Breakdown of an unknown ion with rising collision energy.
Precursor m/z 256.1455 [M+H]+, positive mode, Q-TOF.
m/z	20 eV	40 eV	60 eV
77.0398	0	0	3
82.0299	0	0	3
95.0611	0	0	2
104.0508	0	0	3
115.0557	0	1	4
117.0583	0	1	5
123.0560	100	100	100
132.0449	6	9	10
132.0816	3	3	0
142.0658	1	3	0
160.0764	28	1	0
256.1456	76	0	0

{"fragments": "160.0764 C10H10NO+, 123.0560 C6H7N2O+", "formula": "C15H17N3O", "smiles": "Cc1c(C(=O)N2CCCc3ccccc32)cnn1C"}
